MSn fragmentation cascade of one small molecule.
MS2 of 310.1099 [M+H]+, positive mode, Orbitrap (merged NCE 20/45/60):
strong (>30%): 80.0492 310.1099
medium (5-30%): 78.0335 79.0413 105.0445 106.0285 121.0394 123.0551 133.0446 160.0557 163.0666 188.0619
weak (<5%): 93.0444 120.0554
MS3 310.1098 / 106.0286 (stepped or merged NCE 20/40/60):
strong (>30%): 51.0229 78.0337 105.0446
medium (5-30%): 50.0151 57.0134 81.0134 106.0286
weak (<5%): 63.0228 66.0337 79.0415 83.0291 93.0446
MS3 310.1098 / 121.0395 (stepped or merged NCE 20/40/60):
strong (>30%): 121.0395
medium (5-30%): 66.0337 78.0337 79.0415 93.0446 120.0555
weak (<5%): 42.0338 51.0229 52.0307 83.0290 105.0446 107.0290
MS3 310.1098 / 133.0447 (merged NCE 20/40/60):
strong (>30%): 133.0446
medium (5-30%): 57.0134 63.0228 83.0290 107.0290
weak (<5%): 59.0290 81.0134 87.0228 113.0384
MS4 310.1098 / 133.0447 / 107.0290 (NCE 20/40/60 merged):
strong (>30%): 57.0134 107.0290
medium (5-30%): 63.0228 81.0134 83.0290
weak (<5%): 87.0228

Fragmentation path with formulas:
C16H13FN5O+, minus C10H9FN4 gives C6H4NO+
C16H13FN5O+, minus C10H8FN3 gives C6H5N2O+
formula	C16H12FN5O
smiles	O=C(NN=Cc1cn[nH]c1-c1ccc(F)cc1)c1ccncc1
name	N'-{[3-(4-fluorophenyl)-1H-pyrazol-4-yl]methylene}isonicotinohydrazide
